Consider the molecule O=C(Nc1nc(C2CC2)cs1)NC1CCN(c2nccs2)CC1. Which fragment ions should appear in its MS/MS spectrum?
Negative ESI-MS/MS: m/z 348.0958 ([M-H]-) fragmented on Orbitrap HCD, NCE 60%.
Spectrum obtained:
+++ (30-100%)	105.0453 [C6H5N2-]; 139.0329 [C6H7N2S-]
++ (5-30%)	57.9752
